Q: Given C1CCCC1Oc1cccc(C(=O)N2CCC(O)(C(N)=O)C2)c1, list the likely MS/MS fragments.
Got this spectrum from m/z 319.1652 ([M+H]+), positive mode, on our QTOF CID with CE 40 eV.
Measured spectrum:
- dominant: 121.0289 [C7H5O2+]
- intermediate: 93.0338 [C6H5O+]	189.0918 [C12H13O2+]
